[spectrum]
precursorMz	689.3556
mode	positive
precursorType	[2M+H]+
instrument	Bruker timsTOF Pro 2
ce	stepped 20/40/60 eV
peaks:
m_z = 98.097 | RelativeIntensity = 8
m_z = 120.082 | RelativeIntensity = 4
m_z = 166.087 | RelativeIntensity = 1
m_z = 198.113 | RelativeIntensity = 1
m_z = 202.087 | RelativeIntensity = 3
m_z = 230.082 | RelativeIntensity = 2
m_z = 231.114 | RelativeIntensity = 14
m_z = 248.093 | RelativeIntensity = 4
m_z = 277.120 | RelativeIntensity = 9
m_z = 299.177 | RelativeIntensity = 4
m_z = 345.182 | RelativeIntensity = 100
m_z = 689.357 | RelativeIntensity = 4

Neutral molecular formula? C19H24N2O4. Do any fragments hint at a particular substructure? 120.082 = phenylalanine immonium. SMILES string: O=C(NC(Cc1ccccc1)C(=O)O)C1CC(=O)N(C2CCCC2)C1.
